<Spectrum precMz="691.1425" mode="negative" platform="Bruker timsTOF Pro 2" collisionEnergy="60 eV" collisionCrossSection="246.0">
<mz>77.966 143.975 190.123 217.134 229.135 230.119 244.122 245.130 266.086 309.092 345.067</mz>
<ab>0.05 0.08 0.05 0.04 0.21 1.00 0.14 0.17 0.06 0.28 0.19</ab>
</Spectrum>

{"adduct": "[2M-H]-", "formula": "C14H19ClN2O4S", "fragments": "309.092 C14H17N2O4S-, 230.119 C14H16NO2-, 143.975 C4H2NO3S-", "smiles": "CC(NC(=O)c1cc(S(N)(=O)=O)c(Cl)o1)C1CC2CCC1C2"}
